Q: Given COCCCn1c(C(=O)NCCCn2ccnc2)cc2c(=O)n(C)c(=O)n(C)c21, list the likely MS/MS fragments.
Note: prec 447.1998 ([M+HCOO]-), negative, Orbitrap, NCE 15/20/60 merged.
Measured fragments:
44.9977 5
67.0295 10 C3H3N2-
163.0375 16
177.0537 2
178.0614 98 C8H8N3O2-
221.0671 5 C9H9N4O3-
233.0671 5 C10H9N4O3-
261.0982 11 C12H13N4O3-
329.1360 49 C15H17N6O3-
369.1672 7 C18H21N6O3-
401.1938 100 C19H25N6O4-
